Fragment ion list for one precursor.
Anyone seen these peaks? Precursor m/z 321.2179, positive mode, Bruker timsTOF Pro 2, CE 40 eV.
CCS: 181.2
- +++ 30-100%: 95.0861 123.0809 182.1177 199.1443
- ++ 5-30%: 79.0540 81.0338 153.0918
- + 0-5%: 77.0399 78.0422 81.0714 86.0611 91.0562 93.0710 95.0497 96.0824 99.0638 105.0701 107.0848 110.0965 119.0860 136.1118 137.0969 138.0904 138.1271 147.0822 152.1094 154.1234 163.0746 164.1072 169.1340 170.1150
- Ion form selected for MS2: [M+H]+
- From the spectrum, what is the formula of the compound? C18H28N2O3
- Which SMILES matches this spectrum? NC(=O)C1CCOC1C1CCN(C(=O)C=C2CCCCC2)CC1
